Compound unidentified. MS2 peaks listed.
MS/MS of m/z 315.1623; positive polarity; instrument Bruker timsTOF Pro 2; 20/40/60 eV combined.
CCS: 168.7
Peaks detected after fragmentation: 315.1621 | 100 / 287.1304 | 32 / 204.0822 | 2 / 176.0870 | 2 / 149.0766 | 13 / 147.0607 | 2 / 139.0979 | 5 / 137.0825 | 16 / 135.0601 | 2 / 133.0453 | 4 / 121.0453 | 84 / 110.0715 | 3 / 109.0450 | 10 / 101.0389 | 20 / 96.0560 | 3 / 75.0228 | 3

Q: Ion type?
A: [M+H]+
Q: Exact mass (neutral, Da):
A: 314.1543
Q: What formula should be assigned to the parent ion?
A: C17H20FN4O+
Q: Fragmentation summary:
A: 287.1304 C15H16FN4O+, 149.0766 C10H10F+, 139.0979 C6H11N4+, 137.0825 C6H9N4+, 133.0453 C9H6F+, 121.0453 C8H6F+, 109.0450 C7H6F+, 101.0389 C8H5+
Q: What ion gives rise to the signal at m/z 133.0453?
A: C9H6F+
Q: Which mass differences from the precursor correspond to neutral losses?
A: C2H4 (ethylene) to 287.1304
Q: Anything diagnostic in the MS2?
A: 109.0450 = fluorobenzyl
Q: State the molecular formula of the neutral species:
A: C17H19FN4O
Q: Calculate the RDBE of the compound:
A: 10
Q: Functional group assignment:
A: amide, benzene ring, aryl fluoride
Q: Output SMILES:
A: Cc1nnc2n1CCN(C(=O)C1(c3ccc(F)cc3)CCC1)C2
Q: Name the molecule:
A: 7-[1-(4-fluorophenyl)cyclobutanecarbonyl]-3-methyl-5H,6H,7H,8H-[1,2,4]triazolo[4,3-a]pyrazine
